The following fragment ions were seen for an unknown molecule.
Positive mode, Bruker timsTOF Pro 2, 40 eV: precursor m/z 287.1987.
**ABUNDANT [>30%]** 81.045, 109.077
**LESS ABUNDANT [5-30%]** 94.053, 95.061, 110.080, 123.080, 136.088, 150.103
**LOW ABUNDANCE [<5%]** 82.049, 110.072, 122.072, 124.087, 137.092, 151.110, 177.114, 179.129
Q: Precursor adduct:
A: [M+H]+
Q: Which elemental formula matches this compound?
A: C15H22N6
Q: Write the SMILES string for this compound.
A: CCn1cc(CN2CCN(c3ccnc(C)n3)CC2)cn1
